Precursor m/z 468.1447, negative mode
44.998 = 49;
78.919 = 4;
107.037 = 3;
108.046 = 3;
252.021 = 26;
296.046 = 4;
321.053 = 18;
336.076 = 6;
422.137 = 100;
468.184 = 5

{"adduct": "[M+HCOO]-", "formula": "C22H22ClN5O2", "precursor_ion": "C23H23ClN5O4-", "class": "Organoheterocyclic compounds > Benzodiazepines > 1,4-benzodiazepines", "smiles": "CCNC(=O)CC1N=C(c2ccc(Cl)cc2)c2cc(OC)ccc2-n2c(C)nnc21", "instrument": "Orbitrap ID-X", "collision_energy": "NCE 15/20/60 merged"}
